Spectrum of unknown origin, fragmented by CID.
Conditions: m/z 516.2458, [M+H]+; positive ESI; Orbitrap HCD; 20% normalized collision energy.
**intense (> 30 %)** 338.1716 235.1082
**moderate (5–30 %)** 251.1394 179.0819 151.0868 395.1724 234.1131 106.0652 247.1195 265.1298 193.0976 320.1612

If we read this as [M+H]+, the neutral should be 516.2458 - 1.0073 = 515.2385 Da.
118 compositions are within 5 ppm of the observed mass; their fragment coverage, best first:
C25H33N5O7 +1.0 ppm, 100%
C16H35FN9O7P +0.8 ppm, 98%
C22H34FN5O8 -1.2 ppm, 97%
C23H35F2N5O4S +1.4 ppm, 97%
Scoring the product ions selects C25H33N5O7 (mass error +1.0 ppm, RDBE 12).
Annotated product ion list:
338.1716 C16H24N3O5+, loss of C9H10N2O2
251.1394 C13H19N2O3+, loss of C12H15N3O4
235.1082 C12H15N2O3+, loss of C13H19N3O4
179.0819 C9H11N2O2+, loss of C16H23N3O5
151.0868 C8H11N2O+, loss of C17H23N3O6
Assign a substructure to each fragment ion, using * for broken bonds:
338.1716 *NC(CO)C(=O)NC(CC(=O)NC(CC)C(=O)O)c1ccccc1
251.1394 *NC(CC(=O)NC(CC)C(=O)O)c1ccccc1
179.0819 *C(=O)C(CC)NC(=O)c1ccc[nH]1
151.0868 *C(CC)NC(=O)c1ccc[nH]1
Identify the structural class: Organic acids and derivatives > Peptidomimetics > Hybrid peptides
Reported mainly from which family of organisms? Asteraceae
Matched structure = Asterinin D, C25H33N5O7, CCC(NC(=O)CC(NC(=O)C(CO)NC(=O)C(CC)NC(=O)c1ccc[nH]1)c1ccccc1)C(=O)O
